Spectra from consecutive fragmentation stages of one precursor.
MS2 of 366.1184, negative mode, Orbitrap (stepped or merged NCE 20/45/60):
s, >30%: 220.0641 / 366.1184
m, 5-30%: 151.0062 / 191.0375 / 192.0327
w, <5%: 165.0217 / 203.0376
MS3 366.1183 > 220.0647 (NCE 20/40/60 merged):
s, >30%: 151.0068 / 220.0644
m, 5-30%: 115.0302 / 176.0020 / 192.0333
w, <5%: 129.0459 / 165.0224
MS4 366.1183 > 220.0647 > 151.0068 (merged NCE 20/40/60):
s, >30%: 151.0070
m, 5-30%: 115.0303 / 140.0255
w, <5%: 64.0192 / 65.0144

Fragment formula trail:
C18H19ClF2N3O- -(C7H8F2O)-> C11H11ClN3- -(C4H7N)-> C7H4ClN2-
Q: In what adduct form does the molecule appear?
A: [M-H]-
Q: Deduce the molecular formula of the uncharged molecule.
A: C18H20ClF2N3O
Q: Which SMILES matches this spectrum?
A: O=C(C1CCC(F)(F)CC1)N1CCCC1c1nc2ccc(Cl)cc2[nH]1
